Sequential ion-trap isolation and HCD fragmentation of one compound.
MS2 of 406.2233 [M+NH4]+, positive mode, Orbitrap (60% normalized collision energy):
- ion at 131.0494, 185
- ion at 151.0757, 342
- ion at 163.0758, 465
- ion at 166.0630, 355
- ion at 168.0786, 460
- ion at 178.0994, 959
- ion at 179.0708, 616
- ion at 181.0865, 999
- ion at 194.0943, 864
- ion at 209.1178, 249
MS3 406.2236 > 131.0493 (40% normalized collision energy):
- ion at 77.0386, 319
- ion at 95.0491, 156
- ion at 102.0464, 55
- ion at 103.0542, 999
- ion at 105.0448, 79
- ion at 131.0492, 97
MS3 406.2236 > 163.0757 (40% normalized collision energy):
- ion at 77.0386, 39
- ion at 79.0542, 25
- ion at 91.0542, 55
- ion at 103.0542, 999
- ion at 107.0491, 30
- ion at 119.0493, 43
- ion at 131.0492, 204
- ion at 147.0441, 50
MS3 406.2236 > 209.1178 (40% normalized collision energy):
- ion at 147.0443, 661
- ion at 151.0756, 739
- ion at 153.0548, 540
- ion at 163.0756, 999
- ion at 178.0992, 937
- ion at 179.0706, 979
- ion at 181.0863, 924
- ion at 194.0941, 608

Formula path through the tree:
C22H32NO6+ -(C13H25NO5)-> C9H7O+
C22H32NO6+ -(C12H21NO4)-> C10H11O2+
C22H32NO6+ -(C10H15NO3)-> C12H17O3+
Chemical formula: C22H28O6. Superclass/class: Cinnamyl alcohols. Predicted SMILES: COc1cc(C=CCO)ccc1OC(C)Cc1cc(OC)c(OC)c(OC)c1.
